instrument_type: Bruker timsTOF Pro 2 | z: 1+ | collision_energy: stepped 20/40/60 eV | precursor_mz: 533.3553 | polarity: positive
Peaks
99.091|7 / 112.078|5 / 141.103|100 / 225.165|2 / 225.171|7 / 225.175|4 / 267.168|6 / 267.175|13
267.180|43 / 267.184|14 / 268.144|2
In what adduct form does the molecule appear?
[2M+H]+
Formula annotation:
C13H22N4O2
Identify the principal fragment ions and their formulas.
267.180 C13H23N4O2+, 141.103 C7H13N2O+, 99.091 C5H11N2+
Groups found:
amide; tertiary amine; piperazine
Identify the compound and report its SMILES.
CC(=O)N1CCN(Cc2nnc(C(C)(C)C)o2)CC1
